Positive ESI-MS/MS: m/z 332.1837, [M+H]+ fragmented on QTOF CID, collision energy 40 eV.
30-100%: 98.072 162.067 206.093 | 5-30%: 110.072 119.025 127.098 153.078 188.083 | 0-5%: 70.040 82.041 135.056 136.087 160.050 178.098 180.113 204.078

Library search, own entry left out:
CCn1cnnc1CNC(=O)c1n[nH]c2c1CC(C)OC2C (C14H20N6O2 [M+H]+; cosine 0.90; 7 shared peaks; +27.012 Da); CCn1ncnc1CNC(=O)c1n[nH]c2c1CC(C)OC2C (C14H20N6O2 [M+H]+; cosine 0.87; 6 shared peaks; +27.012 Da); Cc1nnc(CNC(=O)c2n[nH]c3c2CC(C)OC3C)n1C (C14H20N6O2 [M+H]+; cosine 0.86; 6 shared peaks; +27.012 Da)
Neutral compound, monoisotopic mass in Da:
331.1757
Based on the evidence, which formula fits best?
C15H21N7O2
What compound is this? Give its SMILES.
CCn1cnnc1CNC(=O)Nc1ccc(N2CCOCC2)nc1
